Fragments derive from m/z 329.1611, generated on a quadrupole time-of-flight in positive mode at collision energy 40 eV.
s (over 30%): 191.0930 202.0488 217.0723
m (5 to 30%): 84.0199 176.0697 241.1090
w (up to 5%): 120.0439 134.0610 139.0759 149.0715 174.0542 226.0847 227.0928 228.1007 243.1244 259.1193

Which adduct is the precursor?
[M+H]+
Neutral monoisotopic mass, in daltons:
328.1535
The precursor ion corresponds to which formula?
C17H21N4O3+
Interpreted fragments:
241.1090 C13H13N4O+, 217.0723 C10H9N4O2+, 191.0930 C9H11N4O+, 139.0759 C8H11O2+
Which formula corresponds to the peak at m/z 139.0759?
C8H11O2+
Neutral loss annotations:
C4H8O2 (C4H8O2) to 241.1090
Which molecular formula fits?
C17H20N4O3
Unsaturation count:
10
Please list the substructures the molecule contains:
amide, methoxy, benzene ring
Suggested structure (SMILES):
C=C(C)C1OCCC1C(=O)Nc1nnc(-c2ccccc2OC)[nH]1
